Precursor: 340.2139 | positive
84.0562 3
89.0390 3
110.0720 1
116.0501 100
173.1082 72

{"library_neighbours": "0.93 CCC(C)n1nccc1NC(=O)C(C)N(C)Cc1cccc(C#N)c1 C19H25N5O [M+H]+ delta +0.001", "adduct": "[M+H]+", "formula": "C19H25N5O", "smiles": "N(C(=O)C(C)N(C)Cc1ccc(C#N)cc1)c1ccnn1C(C)CC", "instrument": "Bruker timsTOF Pro 2", "collision_energy": "40 eV", "ccs": "189.2"}
